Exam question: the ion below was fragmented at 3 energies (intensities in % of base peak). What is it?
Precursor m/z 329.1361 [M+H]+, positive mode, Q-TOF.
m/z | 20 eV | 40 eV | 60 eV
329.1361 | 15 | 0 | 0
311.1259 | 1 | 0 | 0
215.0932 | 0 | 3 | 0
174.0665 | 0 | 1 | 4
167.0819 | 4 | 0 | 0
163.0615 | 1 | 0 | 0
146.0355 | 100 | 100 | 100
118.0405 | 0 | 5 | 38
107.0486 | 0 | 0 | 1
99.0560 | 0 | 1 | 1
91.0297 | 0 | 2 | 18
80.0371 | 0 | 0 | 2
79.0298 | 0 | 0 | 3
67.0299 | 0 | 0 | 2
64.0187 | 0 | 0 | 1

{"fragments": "146.0355 C7H4N3O+; 118.0405 C6H4N3+; 91.0297 C5H3N2+", "formula": "C15H16N6O3", "smiles": "Cn1cc(OC2COCC2NC(=O)c2cnn3ccncc23)cn1"}
